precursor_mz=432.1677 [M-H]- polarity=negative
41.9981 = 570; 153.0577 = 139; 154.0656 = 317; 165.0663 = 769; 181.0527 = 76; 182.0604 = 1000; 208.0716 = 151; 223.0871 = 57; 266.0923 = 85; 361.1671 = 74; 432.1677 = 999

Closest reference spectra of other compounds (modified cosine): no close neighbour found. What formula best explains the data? C23H23N5O4. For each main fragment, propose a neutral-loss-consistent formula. 208.0716 C9H10N3O3-, 165.0663 C8H9N2O2-, 41.9981 CNO-. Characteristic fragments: 41.9981 = cyanate. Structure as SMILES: Cc1ccc(-c2cc(C(=O)NCC3CCCC34NC(=O)NC4=O)c3c(C)noc3n2)cc1. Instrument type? Orbitrap ID-X. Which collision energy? stepped or merged NCE 20/45/60.
